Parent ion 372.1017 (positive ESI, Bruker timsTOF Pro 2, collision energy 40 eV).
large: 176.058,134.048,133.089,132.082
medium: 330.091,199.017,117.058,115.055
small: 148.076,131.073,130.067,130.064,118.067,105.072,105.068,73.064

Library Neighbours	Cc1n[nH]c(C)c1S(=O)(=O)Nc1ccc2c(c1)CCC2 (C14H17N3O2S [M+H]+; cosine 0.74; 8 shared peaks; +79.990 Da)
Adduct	[M+H]+
Neutral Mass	371.0940
Formula	C18H17N3O4S
Fragments	330.091 C16H16N3O3S+, 199.017 C7H7N2O3S+, 176.058 C9H8N2O2+, 134.048 C7H6N2O+, 133.089 C9H11N+, 132.082 C9H10N+, 117.058 C8H7N+, 115.055 C9H7+
Name	7-(1,2,3,4-tetrahydroquinoline-1-sulfonyl)-2,3,4,5-tetrahydro-1H-1,5-benzodiazepine-2,4-dione
Smiles	O=C1CC(=O)Nc2cc(S(=O)(=O)N3CCCc4ccccc43)ccc2N1
